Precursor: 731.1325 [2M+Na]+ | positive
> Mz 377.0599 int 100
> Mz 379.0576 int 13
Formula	C15H18N2O4S2
Fragments	377.0599 C15H18N2NaO4S2+
Instrument	Bruker timsTOF Pro 2
Collision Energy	40 eV
Ccs	256.0
